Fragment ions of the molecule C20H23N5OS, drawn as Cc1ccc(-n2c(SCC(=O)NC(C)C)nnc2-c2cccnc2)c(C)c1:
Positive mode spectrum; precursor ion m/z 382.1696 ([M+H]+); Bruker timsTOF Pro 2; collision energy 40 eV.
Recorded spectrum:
78.0342 = 6
104.0498 = 21
105.0451 = 57
106.0290 = 26
132.0561 = 100
160.0510 = 14
177.0484 = 4
249.1143 = 17
251.1286 = 6
267.0798 = 4
281.0858 = 9
282.0915 = 6
295.1015 = 12
322.1126 = 10
323.0968 = 67
325.0949 = 6
Collision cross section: 196.3
